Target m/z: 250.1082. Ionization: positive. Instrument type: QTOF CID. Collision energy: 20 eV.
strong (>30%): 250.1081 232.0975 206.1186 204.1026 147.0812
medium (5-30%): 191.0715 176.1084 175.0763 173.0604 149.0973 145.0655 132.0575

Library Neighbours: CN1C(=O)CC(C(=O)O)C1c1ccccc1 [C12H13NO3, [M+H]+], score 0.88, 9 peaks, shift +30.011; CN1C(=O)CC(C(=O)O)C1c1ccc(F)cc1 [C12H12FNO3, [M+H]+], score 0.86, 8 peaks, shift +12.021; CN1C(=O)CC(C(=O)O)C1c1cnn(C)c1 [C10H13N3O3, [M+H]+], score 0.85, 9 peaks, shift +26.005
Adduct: [M+H]+
Candidate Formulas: C10H16FNO5 (-1.3 ppm), C13H15NO4 (+3.3 ppm), C11H12FN5O (-6.7 ppm), C7H16N5O3P (+7.4 ppm); 11 CHNOPSFCl formulas within 10 ppm
Formula: C13H15NO4
Precursor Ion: C13H16NO4+
Smiles: COc1ccc(C2C(C(=O)O)CC(=O)N2C)cc1
Name: 2-(4-methoxyphenyl)-1-methyl-5-oxopyrrolidine-3-carboxylic acid
